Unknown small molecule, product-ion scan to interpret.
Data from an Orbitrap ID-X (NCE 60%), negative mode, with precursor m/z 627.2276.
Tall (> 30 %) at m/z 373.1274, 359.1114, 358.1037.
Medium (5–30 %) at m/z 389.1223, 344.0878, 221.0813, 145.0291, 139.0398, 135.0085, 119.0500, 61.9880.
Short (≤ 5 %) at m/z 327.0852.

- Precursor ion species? [M+HCOO]-
- Provide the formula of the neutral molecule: C28H38O13
- What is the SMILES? COc1cc(C2c3cc(OC)c(OC4OC(CO)C(O)C(O)C4O)c(OC)c3CC(CO)C2CO)cc(OC)c1O
